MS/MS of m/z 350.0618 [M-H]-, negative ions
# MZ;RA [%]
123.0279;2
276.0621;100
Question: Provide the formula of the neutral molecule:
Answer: C17H18ClNO3S
Question: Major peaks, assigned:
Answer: 276.0621 C15H15ClNS-
Question: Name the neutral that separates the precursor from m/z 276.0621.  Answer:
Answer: C2H2O3
Question: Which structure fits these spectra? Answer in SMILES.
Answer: O=C(O)c1cccc(CN2CC(CO)C(c3ccsc3)C2)c1Cl
Question: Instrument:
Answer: Bruker timsTOF Pro 2
Question: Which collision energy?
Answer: 20/40/60 eV combined
Question: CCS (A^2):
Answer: 180.6
